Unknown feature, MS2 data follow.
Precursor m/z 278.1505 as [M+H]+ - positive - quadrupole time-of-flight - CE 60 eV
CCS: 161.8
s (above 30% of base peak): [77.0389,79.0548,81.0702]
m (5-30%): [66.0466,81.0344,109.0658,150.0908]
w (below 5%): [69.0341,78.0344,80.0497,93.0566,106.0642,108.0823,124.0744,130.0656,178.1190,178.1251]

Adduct [M+H]+ -> M = 278.1505 - 1.0073 = 277.1432 Da
Q: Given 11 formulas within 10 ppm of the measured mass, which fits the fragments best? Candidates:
C14H19N3O3 +2.1 ppm, 98%
C12H21F2N3S +2.9 ppm, 92%
C8H20N7O2P +5.8 ppm, 98%
C12H16FN7 -6.8 ppm, 92%
Equal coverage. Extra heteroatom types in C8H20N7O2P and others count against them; C14H19N3O3 stands (+2.1 ppm, RDBE 7).
Sub-formulas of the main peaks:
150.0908 C9H12NO+, loss of C5H8N2O2
109.0658 C7H9O+, loss of C7H11N3O2
81.0702 C6H9+, loss of C8H11N3O3
81.0344 C5H5O+, loss of C9H15N3O2
80.0497 C5H6N+, loss of C9H14N2O3
79.0548 C6H7+, loss of C8H13N3O3
77.0389 C6H5+, loss of C8H15N3O3
66.0466 C5H6+, loss of C9H14N3O3
Suggested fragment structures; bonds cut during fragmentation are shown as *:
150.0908 *CC(*)NC(=O)C(C)=C1CCC1
109.0658 *C(=O)C(C)=C1CCC1
81.0702 *C(C)=C1CCC1
79.0548 *C(C)=C1CCC1
Solution: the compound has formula C14H19N3O3 and SMILES CC(C(=O)NC1COCC1Oc1cn[nH]c1)=C1CCC1.
